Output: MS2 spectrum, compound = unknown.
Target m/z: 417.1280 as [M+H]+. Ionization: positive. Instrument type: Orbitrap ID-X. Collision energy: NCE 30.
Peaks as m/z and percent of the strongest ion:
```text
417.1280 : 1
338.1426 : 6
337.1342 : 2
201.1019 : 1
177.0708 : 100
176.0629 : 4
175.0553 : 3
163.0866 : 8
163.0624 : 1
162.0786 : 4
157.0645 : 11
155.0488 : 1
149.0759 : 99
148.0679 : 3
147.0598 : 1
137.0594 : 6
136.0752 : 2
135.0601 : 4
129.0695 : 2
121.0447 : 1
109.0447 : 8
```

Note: [M+H]+ assumed; M = 417.1280 - 1.0073 = 416.1207 Da.
Elemental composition C21H21FN2O4S (+0.3 ppm, RDBE 12), picked from 113 formulas within 5 ppm.
Proposed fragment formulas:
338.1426 C20H19FN2O2+, loss of CH3O2S
163.0866 C9H11N2O+, loss of C12H11FO3S
162.0786 C9H10N2O+, loss of C12H12FO3S
149.0759 C10H10F+, loss of C11H12N2O4S
148.0679 C10H9F+, loss of C11H13N2O4S
135.0601 C9H8F+, loss of C12H14N2O4S
109.0447 C7H6F+, loss of C14H16N2O4S; fluorobenzyl
Annotated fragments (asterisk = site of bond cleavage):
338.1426 *c1ccc(Cc2noc(C3(Cc4ccccc4F)CC3)n2)cc1OC
149.0759 *C1(Cc2ccccc2F)CC1
148.0679 *C1(Cc2ccccc2F)CC1
109.0447 *Cc1ccccc1F
The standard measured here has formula C21H21FN2O4S and structure COc1cc(Cc2noc(C3(Cc4ccccc4F)CC3)n2)ccc1S(C)(=O)=O.
